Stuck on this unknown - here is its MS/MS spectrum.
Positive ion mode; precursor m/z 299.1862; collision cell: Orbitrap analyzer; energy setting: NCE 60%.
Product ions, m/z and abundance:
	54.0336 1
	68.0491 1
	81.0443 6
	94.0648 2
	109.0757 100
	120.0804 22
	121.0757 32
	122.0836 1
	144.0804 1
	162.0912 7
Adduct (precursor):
[M+H]+
Identify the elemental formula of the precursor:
C17H23N4O+
Determine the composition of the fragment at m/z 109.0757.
C6H9N2+
What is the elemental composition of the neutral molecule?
C17H22N4O
How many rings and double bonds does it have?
9
Deduced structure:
CC(=O)Nc1cccc(C(C)NCc2cnc3n2CCC3)c1
